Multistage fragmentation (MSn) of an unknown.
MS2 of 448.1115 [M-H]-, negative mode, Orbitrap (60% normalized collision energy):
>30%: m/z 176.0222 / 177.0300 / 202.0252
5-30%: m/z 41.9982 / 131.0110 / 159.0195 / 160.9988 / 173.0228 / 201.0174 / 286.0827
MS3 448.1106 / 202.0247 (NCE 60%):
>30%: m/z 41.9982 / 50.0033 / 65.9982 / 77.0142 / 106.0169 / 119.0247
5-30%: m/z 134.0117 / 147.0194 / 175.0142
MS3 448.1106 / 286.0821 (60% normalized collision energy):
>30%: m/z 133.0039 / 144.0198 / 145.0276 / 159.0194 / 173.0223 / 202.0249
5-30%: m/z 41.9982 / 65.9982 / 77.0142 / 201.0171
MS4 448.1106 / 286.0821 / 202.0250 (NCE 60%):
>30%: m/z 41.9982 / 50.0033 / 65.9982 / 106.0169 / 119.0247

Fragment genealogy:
C21H17F3N3O5-, minus C7H5F3O gives C14H12N3O4-, minus C5H8O gives C9H4N3O3-
Q: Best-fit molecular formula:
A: C21H18F3N3O5
Q: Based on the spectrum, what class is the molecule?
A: Pyridinecarboxylic acids and derivatives
Q: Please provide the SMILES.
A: O=C(NCc1c(F)cc(F)cc1F)c1cn2c(c(O)c1=O)C(=O)N1C3CCC(C3)OC1C2
Q: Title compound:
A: Bictegravir
